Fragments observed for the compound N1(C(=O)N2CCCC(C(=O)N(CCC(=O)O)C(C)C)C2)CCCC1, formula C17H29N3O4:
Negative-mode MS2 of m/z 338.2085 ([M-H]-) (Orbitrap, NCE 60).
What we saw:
41.9981 100
59.0133 19
110.0606 13
130.0868 60
139.0871 20
140.1076 89
181.1340 28
266.1867 35
